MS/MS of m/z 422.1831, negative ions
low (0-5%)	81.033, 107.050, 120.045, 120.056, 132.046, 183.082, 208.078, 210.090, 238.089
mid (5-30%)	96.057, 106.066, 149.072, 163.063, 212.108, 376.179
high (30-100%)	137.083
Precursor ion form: [M+HCOO]-. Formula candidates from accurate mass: C21H23N5O2 (-0.7 ppm), C18H27ClF3N3 (+0.9 ppm), C15H29Cl2N7 (-3.3 ppm); 59 CHNOPSFCl formulas within 10 ppm. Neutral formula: C21H23N5O2. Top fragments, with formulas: 212.108 C14H14NO-; 137.083 C6H9N4-; 106.066 C7H8N-. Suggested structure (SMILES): Cc1cccc(Oc2ccccc2CNC(=O)NC2CCc3ncnn3C2)c1. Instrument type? Bruker timsTOF Pro 2. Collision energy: 40 eV. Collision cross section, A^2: 207.5.
